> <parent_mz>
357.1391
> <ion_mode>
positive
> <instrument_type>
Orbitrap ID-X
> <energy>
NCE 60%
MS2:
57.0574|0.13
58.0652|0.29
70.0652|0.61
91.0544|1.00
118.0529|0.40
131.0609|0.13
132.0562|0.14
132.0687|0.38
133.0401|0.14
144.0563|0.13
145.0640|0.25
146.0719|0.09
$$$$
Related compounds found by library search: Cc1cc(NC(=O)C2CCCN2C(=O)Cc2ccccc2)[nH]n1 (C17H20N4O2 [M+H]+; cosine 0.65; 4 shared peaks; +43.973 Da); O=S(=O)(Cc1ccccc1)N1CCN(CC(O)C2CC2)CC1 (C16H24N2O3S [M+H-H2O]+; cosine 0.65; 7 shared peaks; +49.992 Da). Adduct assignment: [M+H]+. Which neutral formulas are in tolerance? C13H23F2N2O5P (+1.6 ppm), C17H25ClN2O2S (-2.0 ppm), C18H20N4O2S (+3.2 ppm), C14H20N4O7 (-3.9 ppm); 39 CHNOPSFCl formulas within 5 ppm. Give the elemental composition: C18H20N4O2S. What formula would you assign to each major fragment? 118.0529 C7H6N2+; 91.0544 C7H7+; 70.0652 C4H8N+. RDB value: 11. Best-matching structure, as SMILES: CN(C1CCN(c2ccc(C#N)nc2)C1)S(=O)(=O)Cc1ccccc1.
